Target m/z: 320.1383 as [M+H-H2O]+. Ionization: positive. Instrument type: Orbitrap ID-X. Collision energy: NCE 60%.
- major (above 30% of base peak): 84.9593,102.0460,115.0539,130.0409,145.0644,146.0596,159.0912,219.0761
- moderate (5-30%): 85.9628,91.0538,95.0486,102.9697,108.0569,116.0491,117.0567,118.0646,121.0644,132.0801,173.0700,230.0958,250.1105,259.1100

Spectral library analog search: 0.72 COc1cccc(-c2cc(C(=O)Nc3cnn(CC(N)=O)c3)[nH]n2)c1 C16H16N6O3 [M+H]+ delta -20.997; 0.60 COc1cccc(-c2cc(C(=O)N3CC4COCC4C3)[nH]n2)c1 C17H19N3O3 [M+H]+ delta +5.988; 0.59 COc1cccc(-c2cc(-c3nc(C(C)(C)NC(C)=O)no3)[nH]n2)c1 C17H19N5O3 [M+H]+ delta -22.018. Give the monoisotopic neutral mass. 337.1426. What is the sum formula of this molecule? C19H19N3O3. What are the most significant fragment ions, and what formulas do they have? 159.0912 C10H11N2+; 146.0596 C9H8NO+; 121.0644 C8H9O+; 102.0460 C8H6+; 91.0538 C7H7+. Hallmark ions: 91.0538 = benzyl/tropylium. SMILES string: COc1cccc(-c2cc(C(=O)Nc3cc(CO)ccc3C)[nH]n2)c1.
